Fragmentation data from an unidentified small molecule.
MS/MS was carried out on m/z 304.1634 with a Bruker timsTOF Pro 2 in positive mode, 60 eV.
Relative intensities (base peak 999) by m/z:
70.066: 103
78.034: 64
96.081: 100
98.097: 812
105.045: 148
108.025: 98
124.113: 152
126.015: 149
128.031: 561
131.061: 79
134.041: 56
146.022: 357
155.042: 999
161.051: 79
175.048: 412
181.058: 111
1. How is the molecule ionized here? [M+H]+
2. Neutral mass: 303.1558
3. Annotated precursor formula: C14H21F3N3O+
4. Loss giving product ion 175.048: C7H15NO
5. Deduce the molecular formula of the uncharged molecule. C14H20F3N3O
6. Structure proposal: OC(CNc1cccc(C(F)(F)F)n1)CN1CCCCC1
